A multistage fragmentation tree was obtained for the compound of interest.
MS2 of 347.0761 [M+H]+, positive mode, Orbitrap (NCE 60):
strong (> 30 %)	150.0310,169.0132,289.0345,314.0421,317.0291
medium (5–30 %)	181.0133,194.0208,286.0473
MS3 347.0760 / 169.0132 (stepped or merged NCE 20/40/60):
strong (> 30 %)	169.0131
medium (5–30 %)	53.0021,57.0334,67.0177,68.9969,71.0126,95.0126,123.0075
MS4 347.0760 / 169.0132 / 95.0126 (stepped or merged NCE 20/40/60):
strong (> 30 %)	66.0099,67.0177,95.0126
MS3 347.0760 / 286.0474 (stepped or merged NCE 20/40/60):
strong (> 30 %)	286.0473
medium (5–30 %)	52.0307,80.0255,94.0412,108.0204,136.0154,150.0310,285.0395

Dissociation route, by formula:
C17H15O8+, minus C2H5O2 gives C15H10O6+
FORMULA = C17H14O8
CLASS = Flavonoids
SMILES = COc1c(O)ccc(O)c1-c1cc(=O)c2c(O)cc(O)c(OC)c2o1
NAME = Ganhuangenin
MAIN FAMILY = Lamiaceae
